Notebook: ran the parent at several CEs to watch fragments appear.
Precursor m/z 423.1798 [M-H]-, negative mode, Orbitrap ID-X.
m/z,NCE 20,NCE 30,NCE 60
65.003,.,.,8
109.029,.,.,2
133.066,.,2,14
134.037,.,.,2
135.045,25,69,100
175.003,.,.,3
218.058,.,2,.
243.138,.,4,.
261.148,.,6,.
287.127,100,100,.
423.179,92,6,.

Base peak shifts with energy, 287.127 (C17H19O4-) first, then 135.045 (C8H7O2-) at the top of the ramp.
Fragments: 287.127 C17H19O4-, 135.045 C8H7O2-
Formula: C25H28O6
Class: Flavans
Smiles: CC(C)=CCc1c(O)c(CC=C(C)C)c2c(c1O)C(=O)CC(c1cc(O)cc(O)c1)O2
Name: Monotesone B
Reported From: Monotes engleri
